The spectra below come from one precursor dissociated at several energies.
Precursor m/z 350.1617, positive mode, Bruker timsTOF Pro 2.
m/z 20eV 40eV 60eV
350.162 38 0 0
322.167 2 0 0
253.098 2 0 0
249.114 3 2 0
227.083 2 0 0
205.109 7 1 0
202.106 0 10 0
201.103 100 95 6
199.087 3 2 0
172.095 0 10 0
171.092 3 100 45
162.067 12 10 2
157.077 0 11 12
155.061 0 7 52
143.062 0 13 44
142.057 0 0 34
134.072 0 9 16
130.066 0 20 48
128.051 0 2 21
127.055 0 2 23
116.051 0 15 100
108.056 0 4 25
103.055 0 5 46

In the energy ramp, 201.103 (C12H13N2O+) starts as the base peak and 116.051 (C8H6N+) ends as it.
Adduct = [M+H]+
Fragments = 201.103 C12H13N2O+, 171.092 C11H11N2+, 162.067 C8H8N3O+, 157.077 C10H9N2+, 155.061 C10H7N2+, 143.062 C9H7N2+, 134.072 C7H8N3+, 130.066 C9H8N+
Formula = C19H19N5O2
Smiles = Cn1cc(-c2cc(CN3CCOC(c4cccc(C#N)c4)C3)on2)cn1
Name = 3-(4-{[3-(1-methyl-1H-pyrazol-4-yl)-1,2-oxazol-5-yl]methyl}morpholin-2-yl)benzonitrile
